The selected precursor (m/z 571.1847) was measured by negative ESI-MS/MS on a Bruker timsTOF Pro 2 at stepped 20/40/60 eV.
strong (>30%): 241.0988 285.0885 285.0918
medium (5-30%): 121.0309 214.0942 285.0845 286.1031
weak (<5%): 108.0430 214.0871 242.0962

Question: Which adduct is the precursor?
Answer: [2M-H]-
Question: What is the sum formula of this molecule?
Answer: C15H14N2O4
Question: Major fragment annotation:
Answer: 285.0885 C15H13N2O4-, 241.0988 C14H13N2O2-
Question: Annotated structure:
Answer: c1oc(-c2ccccc2)nc1CNC(=O)C1(C(=O)O)CC1
